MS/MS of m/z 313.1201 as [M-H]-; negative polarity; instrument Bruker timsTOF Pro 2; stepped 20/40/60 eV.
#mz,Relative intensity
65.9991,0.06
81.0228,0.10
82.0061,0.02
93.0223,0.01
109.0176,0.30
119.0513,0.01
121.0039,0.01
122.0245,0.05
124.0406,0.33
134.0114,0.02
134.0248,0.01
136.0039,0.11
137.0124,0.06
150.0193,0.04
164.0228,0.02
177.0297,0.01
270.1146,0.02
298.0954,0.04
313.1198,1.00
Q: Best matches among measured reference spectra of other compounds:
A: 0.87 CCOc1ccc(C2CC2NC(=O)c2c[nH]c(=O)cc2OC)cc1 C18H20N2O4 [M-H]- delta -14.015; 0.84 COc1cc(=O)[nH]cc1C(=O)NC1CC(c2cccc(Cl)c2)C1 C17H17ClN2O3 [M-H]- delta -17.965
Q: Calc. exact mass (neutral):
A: 314.1267
Q: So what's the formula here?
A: C17H18N2O4
Q: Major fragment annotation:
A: 136.0039 C6H2NO3-; 124.0406 C6H6NO2-; 122.0245 C6H4NO2-; 109.0176 C5H3NO2-; 81.0228 C4H3NO-
Q: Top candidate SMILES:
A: COc1cccc(C2CC2NC(=O)c2c[nH]c(=O)cc2OC)c1
